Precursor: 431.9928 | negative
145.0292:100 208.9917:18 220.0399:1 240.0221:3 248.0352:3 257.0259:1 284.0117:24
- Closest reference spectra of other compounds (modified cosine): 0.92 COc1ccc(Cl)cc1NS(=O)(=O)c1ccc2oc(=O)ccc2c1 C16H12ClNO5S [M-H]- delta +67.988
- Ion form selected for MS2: [M-H]-
- Which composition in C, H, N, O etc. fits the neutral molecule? C17H11ClF3NO5S
- Precursor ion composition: C17H10ClF3NO5S-
- Which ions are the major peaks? 208.9917 C9H5O4S-, 145.0292 C9H5O2-
- Functional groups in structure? aniline nitrogen; sulfonamide; benzene ring; trifluoromethyl; aryl chloride
- SMILES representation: c1cc(OCC(F)(F)F)c(NS(=O)(=O)c2ccc3oc(=O)ccc3c2)cc1Cl
- Instrument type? Bruker timsTOF Pro 2
- Which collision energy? 60 eV
- Collision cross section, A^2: 188.3
